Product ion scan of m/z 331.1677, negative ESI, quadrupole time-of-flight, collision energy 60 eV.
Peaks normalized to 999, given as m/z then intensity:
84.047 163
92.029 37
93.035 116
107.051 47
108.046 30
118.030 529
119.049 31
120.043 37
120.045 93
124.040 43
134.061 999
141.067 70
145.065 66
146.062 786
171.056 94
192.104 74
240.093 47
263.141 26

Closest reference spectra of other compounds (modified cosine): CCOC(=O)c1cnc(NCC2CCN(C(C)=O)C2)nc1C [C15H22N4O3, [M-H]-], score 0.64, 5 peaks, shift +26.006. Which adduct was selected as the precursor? [M-H]-. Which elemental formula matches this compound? C18H24N2O4. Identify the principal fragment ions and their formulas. 146.062 C9H8NO-, 134.061 C8H8NO-, 84.047 C4H6NO-. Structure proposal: COc1ccc(C2(NC(=O)CNC(=O)C3CC3)CCOCC2)cc1. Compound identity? 2-(cyclopropylformamido)-N-[4-(4-methoxyphenyl)oxan-4-yl]acetamide.
